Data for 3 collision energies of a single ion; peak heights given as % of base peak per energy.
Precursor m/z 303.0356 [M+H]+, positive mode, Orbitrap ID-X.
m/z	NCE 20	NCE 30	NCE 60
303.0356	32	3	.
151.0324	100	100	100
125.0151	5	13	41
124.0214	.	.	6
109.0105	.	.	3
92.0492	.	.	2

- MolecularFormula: C15H11ClN2OS
- Resolved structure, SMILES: c1(Cl)ccccc1CC(=O)Nc1nc2ccccc2s1
- Which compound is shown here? N-(1,3-benzothiazol-2-yl)-2-(2-chlorophenyl)acetamide
